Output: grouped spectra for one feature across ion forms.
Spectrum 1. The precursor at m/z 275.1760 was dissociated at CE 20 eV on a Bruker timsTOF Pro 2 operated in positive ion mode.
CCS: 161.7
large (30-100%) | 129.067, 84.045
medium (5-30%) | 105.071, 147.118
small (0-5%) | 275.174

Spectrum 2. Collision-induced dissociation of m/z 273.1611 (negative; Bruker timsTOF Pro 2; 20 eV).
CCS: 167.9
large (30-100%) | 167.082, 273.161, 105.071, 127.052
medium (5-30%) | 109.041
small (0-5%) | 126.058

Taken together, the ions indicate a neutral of 274.1687 from 275.1760 as [M+H]+; 274.1684 from 273.1611 as [M-H]-.
State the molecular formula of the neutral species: C16H22N2O2. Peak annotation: from the [M+H]+ precursor, 147.118 C11H15+; 129.067 C5H9N2O2+; 105.071 C8H9+; 84.045 C4H6NO+. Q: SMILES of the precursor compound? Cc1ccccc1CC(C)(C)NC(=O)C1CCC(=O)N1.
